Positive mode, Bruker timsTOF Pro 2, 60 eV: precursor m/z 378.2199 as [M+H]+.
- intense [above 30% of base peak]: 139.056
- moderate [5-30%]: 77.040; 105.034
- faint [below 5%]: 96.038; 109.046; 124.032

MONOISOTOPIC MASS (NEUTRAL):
377.2115
Ion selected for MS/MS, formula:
C20H29FN3O3+
Product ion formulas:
139.056 C8H8FO+, 109.046 C7H6F+
Interpret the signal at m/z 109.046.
C7H6F+
Seeing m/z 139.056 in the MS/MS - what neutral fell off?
C12H21N3O2
Key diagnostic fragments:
109.046 = fluorobenzyl
Formula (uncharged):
C20H28FN3O3
Rings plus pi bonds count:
8
Structural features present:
amide, methoxy, tertiary amine, benzene ring, piperidine, piperazine, aryl fluoride
Structure, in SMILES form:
COc1ccc(CN2CCN(C(=O)C3CCN(C(C)=O)CC3)CC2)cc1F
